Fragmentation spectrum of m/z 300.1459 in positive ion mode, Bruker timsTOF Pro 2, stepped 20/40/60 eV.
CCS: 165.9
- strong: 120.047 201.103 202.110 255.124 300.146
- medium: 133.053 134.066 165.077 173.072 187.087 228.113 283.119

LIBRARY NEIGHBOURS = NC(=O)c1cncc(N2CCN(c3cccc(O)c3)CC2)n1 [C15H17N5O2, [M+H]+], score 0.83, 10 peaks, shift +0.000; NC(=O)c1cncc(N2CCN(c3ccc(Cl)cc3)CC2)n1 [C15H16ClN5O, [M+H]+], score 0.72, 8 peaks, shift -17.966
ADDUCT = [M+H]+
FORMULA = C15H17N5O2
FRAGMENTS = 283.119 C15H15N4O2+; 255.124 C14H15N4O+; 165.077 C7H9N4O+; 133.053 C6H5N4+
GROUPS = amide, phenol, aniline nitrogen, benzene ring, piperazine
SMILES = c1(N2CCN(c3cncc(C(N)=O)n3)CC2)ccccc1O
NAME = 6-[4-(2-hydroxyphenyl)piperazin-1-yl]pyrazine-2-carboxamide
